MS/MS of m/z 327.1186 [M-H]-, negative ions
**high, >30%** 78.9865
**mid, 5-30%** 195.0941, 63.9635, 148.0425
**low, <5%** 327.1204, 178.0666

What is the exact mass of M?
328.1257
Identify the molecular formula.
C15H21FN2O3S
Formula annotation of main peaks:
195.0941 C10H12FN2O-, 78.9865 CH3O2S-, 63.9635 O2S-
Identify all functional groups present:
sulfone, urea, benzene ring, pyrrolidine, aryl fluoride
Structure, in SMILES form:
S(C)(=O)(=O)C1CCN(C(=O)NC(C)c2ccc(C)c(F)c2)C1
Instrument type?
Bruker timsTOF Pro 2
Energy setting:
20/40/60 eV combined
Collision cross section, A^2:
177.0
